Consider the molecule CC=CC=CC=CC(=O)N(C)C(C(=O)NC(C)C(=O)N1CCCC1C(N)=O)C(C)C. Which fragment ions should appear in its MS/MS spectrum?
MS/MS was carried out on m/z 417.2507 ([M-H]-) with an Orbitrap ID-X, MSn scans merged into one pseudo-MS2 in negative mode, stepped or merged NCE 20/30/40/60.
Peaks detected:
41.9983	100 CNO-
155.0825	91 C7H11N2O2-
233.1285	77 C13H17N2O2-
183.1134	67 C9H15N2O2-
417.2490	62 C22H33N4O4-
200.1398	56 C9H18N3O2-
139.0512	38 C6H7N2O2-
155.1189	25 C8H15N2O-
111.0563	23 C5H7N2O-
93.0708	16 C7H9-
113.0354	14 C4H5N2O2-
112.0278	14 C4H4N2O2-
113.0719	12 C5H9N2O-
87.0562	11 C3H7N2O-
121.0658	11 C8H9O-
153.1032	11 C8H13N2O-
